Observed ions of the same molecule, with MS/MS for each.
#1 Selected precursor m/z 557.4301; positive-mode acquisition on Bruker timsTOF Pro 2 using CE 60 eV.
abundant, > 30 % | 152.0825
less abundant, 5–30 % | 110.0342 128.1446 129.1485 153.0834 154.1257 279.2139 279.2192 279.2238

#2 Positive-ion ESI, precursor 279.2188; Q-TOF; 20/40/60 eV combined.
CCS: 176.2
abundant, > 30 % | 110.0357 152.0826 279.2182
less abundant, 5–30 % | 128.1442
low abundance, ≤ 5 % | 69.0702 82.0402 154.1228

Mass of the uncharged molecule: 278.2114 from 557.4301 as [2M+H]+; 278.2115 from 279.2188 as [M+H]+.
- Elemental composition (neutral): C15H26N4O
- Assign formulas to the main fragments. from the [M+H]+ precursor, 152.0826 C7H10N3O+, 128.1442 C8H18N+, 110.0357 C4H4N3O+, 82.0402 C3H4N3+
- Write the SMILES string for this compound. CCCn1cc(NC(=O)N2CCCCC2C(C)C)cn1
